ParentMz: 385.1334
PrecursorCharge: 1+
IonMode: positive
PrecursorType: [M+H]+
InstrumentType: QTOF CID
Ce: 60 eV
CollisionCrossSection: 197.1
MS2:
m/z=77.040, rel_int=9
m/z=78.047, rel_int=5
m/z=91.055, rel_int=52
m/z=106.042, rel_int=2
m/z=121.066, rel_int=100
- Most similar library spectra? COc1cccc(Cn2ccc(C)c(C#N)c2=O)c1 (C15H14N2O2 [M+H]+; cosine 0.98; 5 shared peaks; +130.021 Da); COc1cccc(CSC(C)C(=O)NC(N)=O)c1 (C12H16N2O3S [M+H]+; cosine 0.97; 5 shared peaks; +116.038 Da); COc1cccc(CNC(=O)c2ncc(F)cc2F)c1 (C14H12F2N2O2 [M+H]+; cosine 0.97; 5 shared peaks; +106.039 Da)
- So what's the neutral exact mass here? 384.1256
- Top-ranked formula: C19H20N4O3S
- Any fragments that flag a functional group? 121.066 = methoxybenzyl; 91.055 = benzyl/tropylium; 77.040 = phenyl
- Structure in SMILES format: COc1ccc(CNC(=O)CSc2n[nH]c(=O)n2Cc2ccccc2)cc1
